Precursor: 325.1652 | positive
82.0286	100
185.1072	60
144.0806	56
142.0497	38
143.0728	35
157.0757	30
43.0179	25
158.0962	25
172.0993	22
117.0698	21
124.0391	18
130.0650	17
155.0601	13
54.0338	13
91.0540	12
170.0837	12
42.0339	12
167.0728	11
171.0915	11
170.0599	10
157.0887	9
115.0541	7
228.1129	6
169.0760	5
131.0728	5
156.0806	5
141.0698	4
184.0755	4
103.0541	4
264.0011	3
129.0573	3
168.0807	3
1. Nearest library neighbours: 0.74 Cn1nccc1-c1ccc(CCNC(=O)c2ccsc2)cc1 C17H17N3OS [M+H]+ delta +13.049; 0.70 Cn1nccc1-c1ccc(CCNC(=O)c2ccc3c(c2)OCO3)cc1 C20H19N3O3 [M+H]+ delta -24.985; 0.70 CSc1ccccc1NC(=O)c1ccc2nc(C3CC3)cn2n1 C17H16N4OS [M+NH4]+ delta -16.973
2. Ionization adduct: [M+H]+
3. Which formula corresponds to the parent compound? C18H20N4O2
4. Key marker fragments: 91.0540 = benzyl/tropylium
5. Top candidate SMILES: Cc1noc(C)c1C(=O)NCCc1ccc(-c2cnn(C)c2)cc1
6. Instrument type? Orbitrap ID-X
7. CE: 60% (normalized)
